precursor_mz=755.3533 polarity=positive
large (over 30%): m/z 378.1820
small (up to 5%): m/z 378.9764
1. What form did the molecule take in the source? [2M+H]+
2. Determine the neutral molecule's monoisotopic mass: 377.1739
3. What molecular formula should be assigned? C22H23N3O3
4. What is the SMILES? Cc1nc2ccccc2c(=O)n1-c1ccc(C(=O)N2CCCC(C)(O)C2)cc1
5. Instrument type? Bruker timsTOF Pro 2
6. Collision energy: stepped 20/40/60 eV
7. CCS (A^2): 286.3
